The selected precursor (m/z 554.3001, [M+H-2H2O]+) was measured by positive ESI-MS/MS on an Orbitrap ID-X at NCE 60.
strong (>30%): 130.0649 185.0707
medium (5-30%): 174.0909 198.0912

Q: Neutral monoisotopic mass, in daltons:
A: 589.3152
Q: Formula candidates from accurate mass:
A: C25H49ClFN3O9 (-0.3 ppm), C34H43N3O6 (-2.1 ppm), C33H49FNO3PS (-2.6 ppm), C36H45FNO3P (+3.1 ppm); 148 CHNOPSFCl formulas within 5 ppm
Q: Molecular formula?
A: C34H43N3O6
Q: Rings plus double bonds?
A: 15
Q: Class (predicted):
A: Organoheterocyclic compounds > Indoles and derivatives > Indoles
Q: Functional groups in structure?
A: amide, lactam, ketone, alcohol, benzene ring, indole
Q: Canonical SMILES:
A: CC(=O)NC1CC(=O)C23C(=O)NC(Cc4c[nH]c5ccccc45)C2C(C)=C(C)C(O)C3C=CCC(C)C=C(C)C(O)C1O
